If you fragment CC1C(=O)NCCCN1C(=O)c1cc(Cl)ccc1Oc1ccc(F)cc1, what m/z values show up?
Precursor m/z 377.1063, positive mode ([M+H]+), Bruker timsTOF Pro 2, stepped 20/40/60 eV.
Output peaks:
157.046:7[C11H6F+] 186.049:10 213.035:2[C13H6FO2+] 214.043:14 249.012:100[C13H7ClFO2+] 306.070:8[C16H14ClFNO2+] 349.112:6[C18H19ClFN2O2+] 377.107:3[C19H19ClFN2O3+]
CCS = 187.1
